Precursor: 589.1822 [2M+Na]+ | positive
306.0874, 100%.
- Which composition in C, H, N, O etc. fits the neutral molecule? C14H18ClNO3
- Instrument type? Bruker timsTOF Pro 2
- Collision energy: 20/40/60 eV combined
- Collision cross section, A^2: 256.3
